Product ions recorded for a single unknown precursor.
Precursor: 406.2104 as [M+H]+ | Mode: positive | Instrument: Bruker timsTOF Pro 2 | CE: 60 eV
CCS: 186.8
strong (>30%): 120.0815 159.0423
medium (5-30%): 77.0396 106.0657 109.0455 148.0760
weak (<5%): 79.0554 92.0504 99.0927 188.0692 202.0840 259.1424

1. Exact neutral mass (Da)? 405.2028
2. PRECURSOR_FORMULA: C22H27F3N3O+
3. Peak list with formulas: 188.0692 C9H9F3N+, 159.0423 C8H6F3+, 148.0760 C9H10NO+, 106.0657 C7H8N+, 99.0927 C5H11N2+
4. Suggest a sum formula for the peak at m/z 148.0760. C9H10NO+
5. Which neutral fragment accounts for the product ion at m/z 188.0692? C13H18N2O
6. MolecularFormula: C22H26F3N3O
7. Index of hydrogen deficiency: 10
8. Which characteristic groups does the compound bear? amide; tertiary amine; benzene ring; pyridine; trifluoromethyl
9. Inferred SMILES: Cc1cncc(CCC(=O)N2CCCN(Cc3ccc(C(F)(F)F)cc3)CC2)c1
